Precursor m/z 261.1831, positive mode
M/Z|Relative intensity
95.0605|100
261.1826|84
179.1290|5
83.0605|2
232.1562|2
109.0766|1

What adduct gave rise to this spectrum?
[M+H]+
Molecule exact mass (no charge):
260.1749
Formula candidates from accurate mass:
C10H21FN6O (-1.0 ppm), C13H20N6 (+3.4 ppm), C12H25ClN4 (-3.7 ppm), C12H24N2O4 (+8.5 ppm), C10H24N6S (-9.6 ppm); 7 CHNOPSFCl formulas within 10 ppm
Best-fit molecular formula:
C13H20N6
Present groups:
secondary amine; imidazole
What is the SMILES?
CCc1nc2n(n1)CC(NCc1cncn1C)CC2
What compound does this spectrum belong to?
2-ethyl-N-[(1-methyl-1H-imidazol-5-yl)methyl]-5H,6H,7H,8H-[1,2,4]triazolo[1,5-a]pyridin-6-amine
Which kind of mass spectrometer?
Bruker timsTOF Pro 2
Energy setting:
20 eV
CCS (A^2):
157.7
